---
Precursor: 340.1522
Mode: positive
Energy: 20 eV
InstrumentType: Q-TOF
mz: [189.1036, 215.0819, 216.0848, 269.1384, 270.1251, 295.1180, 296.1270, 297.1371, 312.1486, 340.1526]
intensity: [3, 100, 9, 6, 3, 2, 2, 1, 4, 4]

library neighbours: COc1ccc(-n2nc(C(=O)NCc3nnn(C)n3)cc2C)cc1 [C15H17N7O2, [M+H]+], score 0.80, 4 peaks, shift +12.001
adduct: [M+H]+
neutral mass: 339.1444
formula: C16H17N7O2
smiles: COc1ccccc1-n1ncc(C(=O)NC2(c3nnn[nH]3)CC2)c1C
name: 1-(2-methoxyphenyl)-5-methyl-N-[1-(1H-1,2,3,4-tetrazol-5-yl)cyclopropyl]-1H-pyrazole-4-carboxamide
